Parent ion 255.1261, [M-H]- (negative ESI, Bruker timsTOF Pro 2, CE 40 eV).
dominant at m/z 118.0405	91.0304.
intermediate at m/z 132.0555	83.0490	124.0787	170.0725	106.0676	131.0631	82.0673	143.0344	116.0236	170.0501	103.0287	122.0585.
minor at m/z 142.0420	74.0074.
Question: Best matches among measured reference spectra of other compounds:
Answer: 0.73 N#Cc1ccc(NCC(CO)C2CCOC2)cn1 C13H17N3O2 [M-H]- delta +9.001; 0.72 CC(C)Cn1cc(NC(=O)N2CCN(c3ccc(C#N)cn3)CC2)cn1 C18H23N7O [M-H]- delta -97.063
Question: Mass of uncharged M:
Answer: 256.1324
Question: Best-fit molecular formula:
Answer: C14H16N4O
Question: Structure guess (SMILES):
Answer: Cc1noc(C)c1C(C)CNc1cc(C#N)ccn1
Question: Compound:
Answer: 2-{[2-(3,5-dimethyl-1,2-oxazol-4-yl)propyl]amino}pyridine-4-carbonitrile
